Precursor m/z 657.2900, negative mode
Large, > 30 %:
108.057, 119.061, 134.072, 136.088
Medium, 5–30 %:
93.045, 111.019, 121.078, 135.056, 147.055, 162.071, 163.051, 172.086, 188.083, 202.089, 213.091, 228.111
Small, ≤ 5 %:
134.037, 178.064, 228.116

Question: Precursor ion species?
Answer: [2M-H]-
Question: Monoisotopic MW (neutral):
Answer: 329.1488
Question: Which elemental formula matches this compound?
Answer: C16H19N5O3
Question: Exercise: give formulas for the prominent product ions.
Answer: 163.051 C8H7N2O2-, 136.088 C7H10N3-, 135.056 C7H7N2O-, 134.072 C7H8N3-, 119.061 C7H7N2-, 111.019 C4H3N2O2-, 108.057 C5H6N3-, 93.045 C5H5N2-
Question: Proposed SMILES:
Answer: C#CCCC1(CCC(=O)NC2CCCn3nc(C(=O)O)cc32)N=N1
Question: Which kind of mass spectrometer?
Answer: Bruker timsTOF Pro 2
Question: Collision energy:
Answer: 60 eV
Question: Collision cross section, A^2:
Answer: 260.4
